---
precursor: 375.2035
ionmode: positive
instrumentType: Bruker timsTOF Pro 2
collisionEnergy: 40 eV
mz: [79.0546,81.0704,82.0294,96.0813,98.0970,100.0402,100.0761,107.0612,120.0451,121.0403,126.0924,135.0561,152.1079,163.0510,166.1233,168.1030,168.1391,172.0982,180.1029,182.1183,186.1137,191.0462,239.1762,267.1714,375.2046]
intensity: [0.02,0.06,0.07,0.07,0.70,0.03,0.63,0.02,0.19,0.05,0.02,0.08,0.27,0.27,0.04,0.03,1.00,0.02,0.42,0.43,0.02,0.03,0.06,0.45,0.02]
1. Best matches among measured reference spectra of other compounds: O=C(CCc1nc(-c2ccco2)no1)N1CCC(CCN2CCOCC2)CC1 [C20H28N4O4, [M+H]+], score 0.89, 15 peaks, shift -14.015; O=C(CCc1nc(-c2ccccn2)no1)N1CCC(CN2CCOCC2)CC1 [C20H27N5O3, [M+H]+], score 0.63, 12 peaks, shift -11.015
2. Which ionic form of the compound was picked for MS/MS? [M+H]+
3. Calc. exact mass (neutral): 374.1954
4. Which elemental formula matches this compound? C19H26N4O4
5. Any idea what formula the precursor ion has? C19H27N4O4+
6. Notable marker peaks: 100.0761 = methylene-morpholinium
7. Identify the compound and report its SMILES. O=C(CCc1nc(-c2ccco2)no1)N1CCC(CN2CCOCC2)CC1
